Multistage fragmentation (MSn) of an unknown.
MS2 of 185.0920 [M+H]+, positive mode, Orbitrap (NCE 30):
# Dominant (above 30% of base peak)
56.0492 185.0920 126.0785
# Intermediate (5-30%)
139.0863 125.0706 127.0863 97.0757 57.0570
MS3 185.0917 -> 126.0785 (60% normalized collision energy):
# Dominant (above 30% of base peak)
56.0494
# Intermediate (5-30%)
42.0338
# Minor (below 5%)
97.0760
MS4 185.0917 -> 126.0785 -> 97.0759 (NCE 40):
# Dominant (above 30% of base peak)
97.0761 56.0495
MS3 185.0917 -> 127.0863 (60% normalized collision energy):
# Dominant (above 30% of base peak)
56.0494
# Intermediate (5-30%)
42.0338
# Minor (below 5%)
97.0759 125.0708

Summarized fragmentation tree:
C8H13N2O3+ -(C2H3O2)-> C6H10N2O+ -(CHO)-> C5H9N2+
C8H13N2O3+ -(C2H2O2)-> C6H11N2O+
Q: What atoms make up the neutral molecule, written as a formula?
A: C8H12N2O3
Q: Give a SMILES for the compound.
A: c1(C)c(OCC(=O)O)c(C)nn1C
